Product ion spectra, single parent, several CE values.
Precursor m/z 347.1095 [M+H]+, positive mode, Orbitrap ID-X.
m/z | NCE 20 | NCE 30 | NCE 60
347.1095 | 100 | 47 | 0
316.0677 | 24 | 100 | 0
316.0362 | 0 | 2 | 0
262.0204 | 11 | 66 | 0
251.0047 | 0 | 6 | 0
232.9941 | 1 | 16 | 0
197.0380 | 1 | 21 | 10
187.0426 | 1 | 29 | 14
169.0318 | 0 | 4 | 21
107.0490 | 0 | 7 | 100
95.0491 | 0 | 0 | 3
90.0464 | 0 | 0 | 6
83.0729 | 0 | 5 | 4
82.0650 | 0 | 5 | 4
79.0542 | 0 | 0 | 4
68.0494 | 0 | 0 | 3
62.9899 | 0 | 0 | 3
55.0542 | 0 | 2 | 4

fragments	316.0677 C13H18NO4S2+, 262.0204 C9H12NO4S2+, 232.9941 C8H9O4S2+, 169.0318 C8H9O2S+
formula	C14H22N2O4S2
smiles	CNC1CCN(S(=O)(=O)c2cc(S(C)(=O)=O)ccc2C)CC1
